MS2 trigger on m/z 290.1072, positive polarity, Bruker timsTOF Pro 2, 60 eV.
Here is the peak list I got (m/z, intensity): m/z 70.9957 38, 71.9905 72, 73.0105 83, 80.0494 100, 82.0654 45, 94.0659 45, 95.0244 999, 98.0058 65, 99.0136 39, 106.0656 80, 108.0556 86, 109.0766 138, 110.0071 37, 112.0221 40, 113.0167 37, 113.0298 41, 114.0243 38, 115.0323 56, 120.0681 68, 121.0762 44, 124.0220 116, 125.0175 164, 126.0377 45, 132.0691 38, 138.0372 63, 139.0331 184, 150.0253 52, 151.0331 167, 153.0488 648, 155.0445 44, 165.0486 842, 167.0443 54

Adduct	[M+H]+
Formula	C13H15N5OS
Smiles	Cc1cn2c(CN(C)C(=O)c3cc[nH]n3)c(C)nc2s1
Name	N-({2,6-dimethylimidazo[2,1-b][1,3]thiazol-5-yl}methyl)-N-methyl-1H-pyrazole-3-carboxamide
